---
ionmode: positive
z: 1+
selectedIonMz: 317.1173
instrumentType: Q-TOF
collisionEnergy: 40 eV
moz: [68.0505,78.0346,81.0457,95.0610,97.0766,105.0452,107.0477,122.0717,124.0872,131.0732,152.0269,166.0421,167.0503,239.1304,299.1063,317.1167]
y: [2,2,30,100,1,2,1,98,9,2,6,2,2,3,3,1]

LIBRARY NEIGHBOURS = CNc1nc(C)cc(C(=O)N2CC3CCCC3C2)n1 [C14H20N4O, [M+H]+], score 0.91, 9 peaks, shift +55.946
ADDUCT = [M+H]+
NEUTRAL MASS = 316.1091
FORMULA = C16H17ClN4O
PRECURSOR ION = C16H18ClN4O+
SMILES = C(=O)(c1cc(C)nc(NC)n1)N1c2ccc(Cl)cc2CC1C
